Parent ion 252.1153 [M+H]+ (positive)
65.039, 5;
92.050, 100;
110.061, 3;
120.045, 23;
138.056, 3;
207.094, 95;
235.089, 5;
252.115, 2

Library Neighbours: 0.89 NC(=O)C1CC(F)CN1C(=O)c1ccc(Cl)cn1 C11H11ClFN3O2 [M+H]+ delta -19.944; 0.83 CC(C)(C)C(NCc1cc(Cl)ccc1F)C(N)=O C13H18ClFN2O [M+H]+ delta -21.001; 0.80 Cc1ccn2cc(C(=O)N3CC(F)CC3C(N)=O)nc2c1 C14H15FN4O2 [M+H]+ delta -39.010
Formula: C12H14FN3O2
Groups: amide; pyridine; pyrrolidine
Smiles: Cc1cccc(C(=O)N2CC(F)CC2C(N)=O)n1
Name: (2S,4R)-4-fluoro-1-(6-methylpyridine-2-carbonyl)pyrrolidine-2-carboxamide
Instrument: Bruker timsTOF Pro 2
Collision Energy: 20/40/60 eV combined
